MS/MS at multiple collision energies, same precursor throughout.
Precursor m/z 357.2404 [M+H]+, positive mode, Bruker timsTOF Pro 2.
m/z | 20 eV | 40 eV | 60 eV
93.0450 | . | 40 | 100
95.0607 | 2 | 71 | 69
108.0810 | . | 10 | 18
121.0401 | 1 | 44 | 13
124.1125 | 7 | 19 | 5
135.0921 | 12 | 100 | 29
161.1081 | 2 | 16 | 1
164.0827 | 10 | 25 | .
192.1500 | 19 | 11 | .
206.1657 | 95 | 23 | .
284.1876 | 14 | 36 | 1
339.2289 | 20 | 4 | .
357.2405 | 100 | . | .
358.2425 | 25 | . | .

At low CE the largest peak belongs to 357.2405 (C19H29N6O+); by high CE, 93.0450 (C5H5N2+) is largest.
Question: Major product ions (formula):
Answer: 339.2289 C19H27N6+, 284.1876 C16H22N5+, 206.1657 C12H20N3+, 192.1500 C11H18N3+, 164.0827 C8H10N3O+, 161.1081 C10H13N2+, 135.0921 C8H11N2+, 124.1125 C8H14N+
Question: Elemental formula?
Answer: C19H28N6O
Question: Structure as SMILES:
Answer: CCN1CCCC(CN(C)C(=O)c2cnc(C)cn2)C1c1cnn(C)c1
